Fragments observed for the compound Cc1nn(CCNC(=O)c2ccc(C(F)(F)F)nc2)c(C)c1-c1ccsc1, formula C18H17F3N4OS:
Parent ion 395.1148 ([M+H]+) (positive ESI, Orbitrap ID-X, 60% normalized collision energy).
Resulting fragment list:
strong (>30%): 174.0161 217.0585 179.0638
medium (5-30%): 164.0318
weak (<5%): 146.0211 138.0374
